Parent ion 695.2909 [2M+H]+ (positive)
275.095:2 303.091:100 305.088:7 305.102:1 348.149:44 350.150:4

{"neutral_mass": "347.1416", "formula": "C16H21N5O2S", "instrument": "Bruker timsTOF Pro 2", "collision_energy": "20 eV", "ccs": "253.4"}
